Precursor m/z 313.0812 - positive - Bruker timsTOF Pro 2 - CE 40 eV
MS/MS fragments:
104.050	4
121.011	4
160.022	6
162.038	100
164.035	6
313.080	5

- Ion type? [M+H]+
- For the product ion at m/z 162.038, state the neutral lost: C8H6FNO
- Which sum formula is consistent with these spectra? C17H13FN2OS
- Functional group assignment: amide, benzene ring, thiazole, aryl fluoride
- Proposed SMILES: Cc1ccc(F)cc1NC(=O)c1cnc(-c2ccccc2)s1
